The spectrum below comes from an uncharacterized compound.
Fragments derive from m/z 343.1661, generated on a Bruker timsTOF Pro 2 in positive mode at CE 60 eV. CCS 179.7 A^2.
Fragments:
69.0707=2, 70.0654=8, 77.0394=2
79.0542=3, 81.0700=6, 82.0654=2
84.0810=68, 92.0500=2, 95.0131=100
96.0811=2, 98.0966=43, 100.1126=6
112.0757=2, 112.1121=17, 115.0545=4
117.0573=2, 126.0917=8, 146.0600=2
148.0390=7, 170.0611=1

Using [M+H]+, the arithmetic 343.1661 - 1.0073 gives 342.1588 Da for M.
Candidate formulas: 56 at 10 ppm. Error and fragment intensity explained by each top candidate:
C12H22N8O2S +0.5 ppm, 100%
C16H23FN2O5 -0.8 ppm, 100%
C19H22N2O4 +2.5 ppm, 100%
C14H23ClN6O2 +5.0 ppm, 100%
Fragment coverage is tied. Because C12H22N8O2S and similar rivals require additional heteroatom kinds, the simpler C19H22N2O4 is chosen (+2.5 ppm; RDBE 10).
Candidate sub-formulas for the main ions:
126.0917 C7H12NO+, loss of C12H11NO3
112.1121 C7H14N+, loss of C12H9NO4
98.0966 C6H12N+, loss of C13H11NO4
95.0131 C5H3O2+, loss of C14H20N2O2
84.0810 C5H10N+, loss of C14H13NO4
Structural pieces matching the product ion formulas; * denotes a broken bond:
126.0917 *C(=O)N1CCCCCC1
98.0966 *N1CCCCCC1
95.0131 *C(=O)c1ccco1
Formula C19H22N2O4 - structure O=C(Nc1cccc(OCC(=O)N2CCCCCC2)c1)c1ccco1.
